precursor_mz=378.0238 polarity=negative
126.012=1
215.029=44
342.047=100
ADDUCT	[M+Cl]-
CANDIDATE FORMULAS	C17H14ClN3OS (-0.6 ppm), C14H15ClFN3O2S (-3.9 ppm), C10H16ClF5NO2P (+4.9 ppm); 48 CHNOPSFCl formulas within 5 ppm
FORMULA	C17H14ClN3OS
GROUPS	amide; thioether; benzene ring; imidazole; aryl chloride
SMILES	O=C(CSc1ncc(-c2ccccc2)[nH]1)Nc1cccc(Cl)c1
INSTRUMENT	Orbitrap ID-X
COLLISION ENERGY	20% (normalized)
